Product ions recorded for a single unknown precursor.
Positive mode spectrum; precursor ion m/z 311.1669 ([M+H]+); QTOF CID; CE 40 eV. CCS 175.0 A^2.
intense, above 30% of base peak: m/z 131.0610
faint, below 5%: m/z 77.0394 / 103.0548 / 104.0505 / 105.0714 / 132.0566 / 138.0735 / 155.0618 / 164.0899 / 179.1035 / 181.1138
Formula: C18H19FN4
Smiles: Fc1cccc(C2CNCCN2Cc2ccc3cn[nH]c3c2)c1
Name: 6-{[2-(3-fluorophenyl)piperazin-1-yl]methyl}-1H-indazole
